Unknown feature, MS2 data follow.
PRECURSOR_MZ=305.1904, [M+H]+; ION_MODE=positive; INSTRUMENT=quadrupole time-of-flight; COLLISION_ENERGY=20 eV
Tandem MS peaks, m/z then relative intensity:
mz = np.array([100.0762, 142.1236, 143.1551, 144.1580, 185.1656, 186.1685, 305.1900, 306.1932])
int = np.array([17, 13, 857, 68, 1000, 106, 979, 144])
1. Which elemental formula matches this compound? C14H28N2O3S
2. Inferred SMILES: CC(C)C1CN(C)CCN1C(=O)CS(=O)(=O)C(C)(C)C
